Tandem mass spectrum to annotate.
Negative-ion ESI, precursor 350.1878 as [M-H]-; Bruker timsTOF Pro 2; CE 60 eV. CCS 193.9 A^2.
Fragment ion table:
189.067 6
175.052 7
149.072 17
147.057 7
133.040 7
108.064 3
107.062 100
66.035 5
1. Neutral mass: 351.1947
2. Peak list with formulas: 149.072 C8H9N2O-; 147.057 C8H7N2O-; 107.062 C6H7N2-
3. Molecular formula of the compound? C21H25N3O2
4. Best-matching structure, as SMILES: CCC1Cc2ccccc2CN1CC(=O)Nc1cccc(NC(C)=O)c1
